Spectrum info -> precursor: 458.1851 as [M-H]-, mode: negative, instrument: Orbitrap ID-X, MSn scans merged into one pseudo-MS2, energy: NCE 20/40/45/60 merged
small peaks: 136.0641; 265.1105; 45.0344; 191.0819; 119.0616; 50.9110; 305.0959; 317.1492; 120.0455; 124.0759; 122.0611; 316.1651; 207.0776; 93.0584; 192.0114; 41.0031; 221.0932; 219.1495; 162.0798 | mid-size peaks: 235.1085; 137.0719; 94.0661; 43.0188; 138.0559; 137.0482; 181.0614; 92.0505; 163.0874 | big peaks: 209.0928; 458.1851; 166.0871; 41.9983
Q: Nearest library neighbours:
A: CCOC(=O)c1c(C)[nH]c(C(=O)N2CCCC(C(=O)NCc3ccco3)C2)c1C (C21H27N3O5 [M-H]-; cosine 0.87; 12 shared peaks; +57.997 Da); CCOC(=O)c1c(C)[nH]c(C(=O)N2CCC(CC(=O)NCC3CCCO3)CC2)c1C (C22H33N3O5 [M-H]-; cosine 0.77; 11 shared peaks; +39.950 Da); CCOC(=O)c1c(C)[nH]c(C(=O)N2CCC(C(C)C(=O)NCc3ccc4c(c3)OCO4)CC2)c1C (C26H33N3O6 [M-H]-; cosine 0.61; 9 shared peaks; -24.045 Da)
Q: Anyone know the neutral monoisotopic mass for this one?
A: 459.1925
Q: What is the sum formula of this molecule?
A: C24H30ClN3O4
Q: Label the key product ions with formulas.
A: 235.1085 C12H15N2O3-; 209.0928 C10H13N2O3-; 166.0871 C9H12NO2-; 137.0719 C7H9N2O-; 41.9983 CNO-
Q: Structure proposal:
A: CCOC(=O)c1c(C)[nH]c(C(=O)N2CCC(CC(=O)NCc3ccccc3Cl)CC2)c1C
